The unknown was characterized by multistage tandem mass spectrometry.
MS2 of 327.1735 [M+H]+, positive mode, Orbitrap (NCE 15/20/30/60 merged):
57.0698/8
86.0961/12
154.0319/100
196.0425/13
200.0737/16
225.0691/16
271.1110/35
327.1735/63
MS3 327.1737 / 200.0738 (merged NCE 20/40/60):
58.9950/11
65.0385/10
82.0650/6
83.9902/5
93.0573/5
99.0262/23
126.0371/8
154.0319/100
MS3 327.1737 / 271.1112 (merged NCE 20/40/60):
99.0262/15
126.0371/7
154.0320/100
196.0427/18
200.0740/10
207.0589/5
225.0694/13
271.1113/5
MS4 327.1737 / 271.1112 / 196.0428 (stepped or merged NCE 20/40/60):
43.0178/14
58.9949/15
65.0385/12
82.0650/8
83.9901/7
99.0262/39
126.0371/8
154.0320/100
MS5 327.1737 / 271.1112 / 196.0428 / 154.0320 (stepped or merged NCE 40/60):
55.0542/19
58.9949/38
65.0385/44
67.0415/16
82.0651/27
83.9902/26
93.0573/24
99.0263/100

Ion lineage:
C16H27N2O3S+, minus C7H13NO gives C9H14NO2S+
C16H27N2O3S+, minus C4H8 gives C12H19N2O3S+, minus C3H9NO gives C9H10NO2S+, minus C2H2O gives C7H8NOS+
Question: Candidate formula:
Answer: C16H26N2O3S
Question: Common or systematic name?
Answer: ethyl 2-[(N-tert-butyl-beta-alanyl)amino]-5-ethylthiophene-3-carboxylate
Question: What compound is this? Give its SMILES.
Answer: CCOC(=O)c1cc(CC)sc1NC(=O)CCNC(C)(C)C
